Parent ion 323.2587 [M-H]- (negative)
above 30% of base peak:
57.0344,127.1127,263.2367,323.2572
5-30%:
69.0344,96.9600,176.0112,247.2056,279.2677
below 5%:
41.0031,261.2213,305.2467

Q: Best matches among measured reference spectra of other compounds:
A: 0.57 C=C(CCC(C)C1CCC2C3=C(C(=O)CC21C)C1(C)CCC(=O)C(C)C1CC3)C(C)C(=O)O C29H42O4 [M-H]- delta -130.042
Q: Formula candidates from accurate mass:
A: C20H36O3 (-1.4 ppm), C13H33FN6O2 (+3.3 ppm)
Q: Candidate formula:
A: C20H36O3
Q: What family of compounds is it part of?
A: Diterpenoids
Q: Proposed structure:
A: C(C(=O)O)C(C)CCC1C(C)(O)CCC2C(C)(C)CCCC21C
Q: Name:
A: Labdanolic acid
Q: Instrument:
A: Orbitrap ID-X
Q: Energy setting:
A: NCE 60%
